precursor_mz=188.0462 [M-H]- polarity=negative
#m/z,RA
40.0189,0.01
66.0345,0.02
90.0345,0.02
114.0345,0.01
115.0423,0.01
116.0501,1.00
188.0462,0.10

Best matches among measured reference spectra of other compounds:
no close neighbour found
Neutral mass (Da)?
189.0538
Formula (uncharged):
C9H7N3O2
Functional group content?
carboxylic acid; benzene ring
Resolved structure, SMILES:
O=C(O)c1ccc(-n2ccnn2)cc1
MS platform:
Orbitrap ID-X
Which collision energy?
merged NCE 20/30/60
